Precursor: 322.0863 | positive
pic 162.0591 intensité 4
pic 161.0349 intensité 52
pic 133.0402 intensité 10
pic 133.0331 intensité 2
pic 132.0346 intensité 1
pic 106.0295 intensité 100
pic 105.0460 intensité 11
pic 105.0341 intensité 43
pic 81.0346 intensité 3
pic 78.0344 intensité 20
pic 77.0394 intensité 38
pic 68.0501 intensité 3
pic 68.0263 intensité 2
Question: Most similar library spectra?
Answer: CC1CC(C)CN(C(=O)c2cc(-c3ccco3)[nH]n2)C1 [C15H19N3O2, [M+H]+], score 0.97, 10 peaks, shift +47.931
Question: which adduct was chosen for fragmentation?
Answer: [M+H]+
Question: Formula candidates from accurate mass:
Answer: C14H15N3O4S (+2.2 ppm), C9H13ClF5N5 (+3.3 ppm), C17H11F4NO (+4.2 ppm), C11H14ClF2N5O2 (-4.3 ppm), C11H13F2N3O6 (+5.5 ppm); 72 CHNOPSFCl formulas within 10 ppm
Question: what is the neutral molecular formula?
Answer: C14H15N3O4S
Question: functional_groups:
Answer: amide, sulfone, pyrrolidine, furan, pyrazole
Question: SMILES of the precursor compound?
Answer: O=C(c1cc(-c2ccco2)[nH]n1)N1CC2CCS(=O)(=O)C2C1
Question: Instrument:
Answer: Bruker timsTOF Pro 2
Question: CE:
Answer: 60 eV
Question: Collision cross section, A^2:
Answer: 245.6
